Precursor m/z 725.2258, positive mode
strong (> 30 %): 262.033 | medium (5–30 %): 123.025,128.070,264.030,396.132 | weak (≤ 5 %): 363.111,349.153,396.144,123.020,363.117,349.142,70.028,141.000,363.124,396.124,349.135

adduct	[2M+H]+
formula	C18H19FN2O3S
fragments	262.033 C13H9FNO2S+, 128.070 C6H10NO2+
smiles	s1c(NC(=O)c2cccc(F)c2)cc(C)c1C(=O)N1CCOC(C)C1
instrument	Bruker timsTOF Pro 2
collision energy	60 eV
ccs	264.1
